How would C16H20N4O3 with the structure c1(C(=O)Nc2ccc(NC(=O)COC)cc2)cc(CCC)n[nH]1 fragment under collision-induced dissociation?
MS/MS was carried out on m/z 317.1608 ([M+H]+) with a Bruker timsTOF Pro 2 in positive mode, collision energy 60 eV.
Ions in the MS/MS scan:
ions <- data.frame(mz = c(67.029, 77.038, 79.028, 79.055, 80.037, 108.032, 137.071),
  I = c(5, 2, 2, 3, 15, 37, 100))
